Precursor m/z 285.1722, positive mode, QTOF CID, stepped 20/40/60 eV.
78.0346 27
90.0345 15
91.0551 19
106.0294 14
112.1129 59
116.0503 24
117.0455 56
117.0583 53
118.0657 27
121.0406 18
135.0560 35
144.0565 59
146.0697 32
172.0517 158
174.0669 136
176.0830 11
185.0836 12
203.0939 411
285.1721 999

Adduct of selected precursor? [M+H]+. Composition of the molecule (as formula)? C16H20N4O. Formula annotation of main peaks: 203.0939 C10H11N4O+; 174.0669 C9H8N3O+; 172.0517 C9H6N3O+; 144.0565 C8H6N3+; 112.1129 C7H14N+. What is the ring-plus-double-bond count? 9. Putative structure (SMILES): CN(C(=O)c1ccc(-n2cccn2)nc1)C1CCCCC1. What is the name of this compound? N-cyclohexyl-N-methyl-6-(1H-pyrazol-1-yl)pyridine-3-carboxamide.
